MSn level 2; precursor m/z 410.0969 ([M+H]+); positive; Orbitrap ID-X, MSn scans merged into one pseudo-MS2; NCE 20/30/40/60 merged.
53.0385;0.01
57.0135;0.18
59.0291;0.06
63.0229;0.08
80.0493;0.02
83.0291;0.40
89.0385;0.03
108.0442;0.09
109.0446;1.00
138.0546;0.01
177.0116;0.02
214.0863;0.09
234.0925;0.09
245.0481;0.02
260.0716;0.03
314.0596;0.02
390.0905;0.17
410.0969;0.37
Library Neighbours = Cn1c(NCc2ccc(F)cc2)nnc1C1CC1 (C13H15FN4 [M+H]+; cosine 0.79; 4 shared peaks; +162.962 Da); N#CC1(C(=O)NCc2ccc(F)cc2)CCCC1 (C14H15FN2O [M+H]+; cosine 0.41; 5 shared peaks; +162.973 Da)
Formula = C21H16FN3O3S
Fragments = 390.0905 C21H16N3O3S+; 214.0863 C13H12NO2+; 109.0446 C7H6F+
Diagnostic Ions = 109.0446 = fluorobenzyl
Smiles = Cn1cc(OCc2ccc(F)cc2)c(=O)cc1C(=O)Nc1nc2ccccc2s1
